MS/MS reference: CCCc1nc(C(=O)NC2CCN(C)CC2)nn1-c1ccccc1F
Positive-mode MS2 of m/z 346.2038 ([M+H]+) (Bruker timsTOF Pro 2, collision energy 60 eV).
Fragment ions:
70.0657 [16]
82.0662 [5]
83.0300 [8]
83.0734 [7]
95.0296 [5]
96.0815 [17]
98.0971 [100]
123.0358 [6]
135.0361 [35]
141.1025 [3]
232.0893 [25]
250.0995 [3]
